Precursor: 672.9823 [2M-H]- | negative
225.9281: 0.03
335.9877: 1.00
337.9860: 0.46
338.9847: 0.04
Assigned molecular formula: C12H13Cl2NO4S. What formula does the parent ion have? C24H25Cl4N2O8S2-. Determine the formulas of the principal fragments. 335.9877 C12H12Cl2NO4S-. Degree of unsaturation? 6. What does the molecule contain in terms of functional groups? carboxylic acid; sulfonamide; benzene ring; piperidine; aryl chloride. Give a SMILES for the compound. O=C(O)C1CCN(S(=O)(=O)c2cc(Cl)cc(Cl)c2)CC1. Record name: 1-(3,5-dichlorobenzenesulfonyl)piperidine-4-carboxylic acid. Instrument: Bruker timsTOF Pro 2. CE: 20 eV. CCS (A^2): 225.9.
